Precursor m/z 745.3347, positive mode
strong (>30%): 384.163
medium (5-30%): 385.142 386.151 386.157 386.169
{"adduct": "[2M+Na]+", "formula": "C20H27NO3S", "instrument": "Bruker timsTOF Pro 2", "collision_energy": "20/40/60 eV combined", "ccs": "252.1"}
